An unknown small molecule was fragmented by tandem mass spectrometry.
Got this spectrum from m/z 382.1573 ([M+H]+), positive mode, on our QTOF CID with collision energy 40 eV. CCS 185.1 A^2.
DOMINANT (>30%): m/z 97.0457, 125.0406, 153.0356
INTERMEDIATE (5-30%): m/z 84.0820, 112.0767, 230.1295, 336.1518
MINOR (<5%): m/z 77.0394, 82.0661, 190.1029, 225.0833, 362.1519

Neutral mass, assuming [M+H]+: 382.1573 - 1.0073 = 381.1500 Da.
Taking C21H20FN3O3 from the 94 candidates at 10 ppm (+3.0 ppm error, RDBE 13).
Fragments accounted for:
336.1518 C20H19FN3O+, loss of formic acid (or H2O + CO) (CH2O2)
153.0356 C8H6FO2+, loss of C13H15N3O
125.0406 C7H6FO+, loss of C14H15N3O2
112.0767 C6H10NO+, loss of C15H11FN2O2
97.0457 C6H6F+, loss of C15H15N3O3
84.0820 C5H10N+, loss of C16H11FN2O3; tetrahydropyridinium (piperidine type)
82.0661 C5H8N+, loss of C16H13FN2O3
Fragment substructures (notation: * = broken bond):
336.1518 *C(c1ccc(F)cc1)N1CCC(c2nc(-c3ccccc3)no2)CC1
153.0356 *C(C(=O)O)c1ccc(F)cc1
97.0457 *c1ccc(F)cc1
84.0820 *C1CCN(*)CC1
Answer: 2-(4-fluorophenyl)-2-[4-(3-phenyl-1,2,4-oxadiazol-5-yl)piperidin-1-yl]acetic acid; C21H20FN3O3; O=C(O)C(c1ccc(F)cc1)N1CCC(c2nc(-c3ccccc3)no2)CC1
